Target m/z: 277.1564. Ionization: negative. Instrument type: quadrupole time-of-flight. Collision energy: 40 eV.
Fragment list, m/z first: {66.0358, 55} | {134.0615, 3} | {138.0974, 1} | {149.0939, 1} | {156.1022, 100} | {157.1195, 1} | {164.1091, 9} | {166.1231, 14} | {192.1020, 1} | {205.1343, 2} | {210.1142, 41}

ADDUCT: [M-H]-
FORMULA: C15H22N2O3
SMILES: O=C(O)CCC1CCCN(C(=O)CCn2cccc2)C1
NAME: 3-{1-[3-(1H-pyrrol-1-yl)propanoyl]piperidin-3-yl}propanoic acid
